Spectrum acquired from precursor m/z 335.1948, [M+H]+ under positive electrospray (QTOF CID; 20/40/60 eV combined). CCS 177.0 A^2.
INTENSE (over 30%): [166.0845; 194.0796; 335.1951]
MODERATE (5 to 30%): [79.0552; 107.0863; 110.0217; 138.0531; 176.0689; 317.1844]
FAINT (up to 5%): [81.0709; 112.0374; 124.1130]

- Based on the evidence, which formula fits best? C16H25F3N2O2
- SMILES: O=C(NC1C2CCC(C2)C1CO)C1CCN(CC(F)(F)F)CC1
- Proposed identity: N-[3-(hydroxymethyl)bicyclo[2.2.1]heptan-2-yl]-1-(2,2,2-trifluoroethyl)piperidine-4-carboxamide
